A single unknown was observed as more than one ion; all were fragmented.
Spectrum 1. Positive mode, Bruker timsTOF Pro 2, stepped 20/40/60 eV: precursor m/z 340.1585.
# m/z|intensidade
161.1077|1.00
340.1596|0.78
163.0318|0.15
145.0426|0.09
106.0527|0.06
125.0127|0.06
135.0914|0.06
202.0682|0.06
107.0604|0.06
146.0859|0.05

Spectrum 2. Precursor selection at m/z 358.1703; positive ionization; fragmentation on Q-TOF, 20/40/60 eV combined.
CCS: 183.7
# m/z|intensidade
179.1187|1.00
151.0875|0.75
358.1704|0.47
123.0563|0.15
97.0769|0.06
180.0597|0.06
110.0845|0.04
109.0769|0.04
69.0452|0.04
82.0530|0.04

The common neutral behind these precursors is 357.1618 from 340.1585 as [M+H-H2O]+, 357.1630 from 358.1703 as [M+H]+.
Formula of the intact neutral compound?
C18H23N5OS
Exercise: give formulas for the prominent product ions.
from the [M+H]+ precursor, 180.0597 C8H10N3S+, 179.1187 C10H15N2O+, 151.0875 C8H11N2O+, 123.0563 C6H7N2O+, 97.0769 C5H9N2+
Structure, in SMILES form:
CCn1ccnc1C1OCCCC1Nc1nc(C)nc2scc(C)c12
